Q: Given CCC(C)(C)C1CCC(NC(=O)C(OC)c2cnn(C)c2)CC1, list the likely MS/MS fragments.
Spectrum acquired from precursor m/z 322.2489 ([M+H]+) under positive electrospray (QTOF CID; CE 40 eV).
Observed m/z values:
322.2495 999
168.1757 818
110.0719 779
95.0609 536
111.0559 368
262.2284 218
95.0860 176
138.0670 133
81.0704 108
83.0609 88
121.0400 80
97.1016 74
109.1019 74
125.0716 61
Ion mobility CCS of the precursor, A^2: 196.4
